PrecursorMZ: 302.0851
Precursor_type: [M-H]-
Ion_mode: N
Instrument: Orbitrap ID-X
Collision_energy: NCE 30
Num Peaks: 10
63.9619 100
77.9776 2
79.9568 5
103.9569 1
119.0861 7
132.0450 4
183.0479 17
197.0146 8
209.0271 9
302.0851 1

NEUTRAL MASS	303.0929
PRECURSOR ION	C16H16NO3S-
FRAGMENTS	209.0271 C10H9O3S-, 197.0146 C8H7NO3S-, 183.0479 C9H11O2S-, 79.9568 O3S-, 63.9619 O2S-
FORMULA	C16H17NO3S
RDBE	9
GROUPS	amide; benzene ring
SMILES	Cc1ccc(CS(=O)(=O)CC(=O)Nc2ccccc2)cc1
NAME	2-[(4-methylbenzyl)sulfonyl]-N-phenylacetamide
